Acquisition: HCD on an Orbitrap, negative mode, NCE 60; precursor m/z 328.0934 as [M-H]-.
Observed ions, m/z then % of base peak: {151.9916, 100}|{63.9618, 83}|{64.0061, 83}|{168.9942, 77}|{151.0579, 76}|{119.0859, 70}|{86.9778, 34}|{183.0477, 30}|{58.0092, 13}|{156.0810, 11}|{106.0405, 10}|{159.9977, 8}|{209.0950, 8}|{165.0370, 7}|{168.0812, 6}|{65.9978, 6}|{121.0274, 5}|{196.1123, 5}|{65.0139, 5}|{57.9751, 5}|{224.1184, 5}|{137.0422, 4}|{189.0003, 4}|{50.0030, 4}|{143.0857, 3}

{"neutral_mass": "329.1010", "precursor_ion": "C14H16F2N3O2S-", "fragments": "183.0477 C9H11O2S-, 165.0370 C9H9OS-, 119.0859 C9H11-, 106.0405 C5H4N3-, 63.9618 O2S-", "formula": "C14H17F2N3O2S", "rdbe": "7", "groups": "sulfonamide; benzene ring; pyrazole", "smiles": "Cc1cc(C)c(S(=O)(=O)Nc2c(C(F)F)n[nH]c2C)c(C)c1"}
